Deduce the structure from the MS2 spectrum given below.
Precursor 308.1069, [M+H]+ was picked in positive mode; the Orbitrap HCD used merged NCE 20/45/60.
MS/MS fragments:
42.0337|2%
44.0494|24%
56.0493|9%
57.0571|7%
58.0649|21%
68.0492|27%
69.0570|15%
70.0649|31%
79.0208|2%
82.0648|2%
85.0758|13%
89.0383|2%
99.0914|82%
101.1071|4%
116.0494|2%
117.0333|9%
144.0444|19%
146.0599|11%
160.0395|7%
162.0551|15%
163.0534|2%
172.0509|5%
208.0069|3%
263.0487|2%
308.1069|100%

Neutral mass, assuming [M+H]+: 308.1069 - 1.0073 = 307.0996 Da.
Accurate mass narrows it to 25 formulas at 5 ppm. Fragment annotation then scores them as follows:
C12H11F2N7O +1.0 ppm, 90%
C14H15ClFN5 -1.2 ppm, 91%
C14H17N3O3S +1.8 ppm, 100%
C9H12F3N7O2 -2.7 ppm, 88%
The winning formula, C14H17N3O3S, shows a +1.8 ppm deviation and RDBE 8.
The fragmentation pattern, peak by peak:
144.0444 C9H6NO+, loss of C5H12N2O2S
99.0914 C5H11N2+, loss of C9H7NO3S
70.0649 C4H8N+, loss of C10H10N2O3S
69.0570 C4H7N+, loss of C10H11N2O3S
68.0492 C4H6N+, loss of C10H12N2O3S
58.0649 C3H8N+, loss of C11H10N2O3S
44.0494 C2H6N+, loss of C12H12N2O3S
Putative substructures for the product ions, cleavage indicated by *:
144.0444 *c1cccc2c(=O)[nH]ccc12
99.0914 *N1CCCNCC1
The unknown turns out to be Hydroxyfasudil; its formula is C14H17N3O3S and its SMILES is O=c1[nH]ccc2c(S(=O)(=O)N3CCCNCC3)cccc12.
